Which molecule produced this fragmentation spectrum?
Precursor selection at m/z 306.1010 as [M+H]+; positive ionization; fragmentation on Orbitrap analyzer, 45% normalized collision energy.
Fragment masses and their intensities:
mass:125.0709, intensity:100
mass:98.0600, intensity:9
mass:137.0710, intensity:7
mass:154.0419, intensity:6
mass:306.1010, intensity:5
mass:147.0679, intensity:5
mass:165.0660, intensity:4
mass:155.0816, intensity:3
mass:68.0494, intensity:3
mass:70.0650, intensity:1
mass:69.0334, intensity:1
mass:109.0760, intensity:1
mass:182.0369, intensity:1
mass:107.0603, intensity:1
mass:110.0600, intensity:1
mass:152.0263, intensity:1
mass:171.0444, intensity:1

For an [M+H]+ ion, the uncharged species has mass 306.1010 - 1.0073 = 305.0937 Da.
Accurate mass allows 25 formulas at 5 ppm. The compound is C15H16ClN3O2 (+2.0 ppm, 9 rings plus double bonds).
Identify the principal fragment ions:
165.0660 C8H9N2O2+, loss of C7H8ClN
154.0419 C8H9ClN+, loss of C7H8N2O2
137.0710 C7H9N2O+, loss of C8H8ClNO
125.0709 C6H9N2O+, loss of C9H8ClNO
Matched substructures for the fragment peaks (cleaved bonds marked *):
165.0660 *C(=O)Cn1cnc(C)c(C)c1=O
137.0710 *Cn1cnc(C)c(C)c1=O
125.0709 *n1cnc(C)c(C)c1=O
Match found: C15H16ClN3O2 / Cc1ccc(NC(=O)Cn2cnc(C)c(C)c2=O)cc1Cl
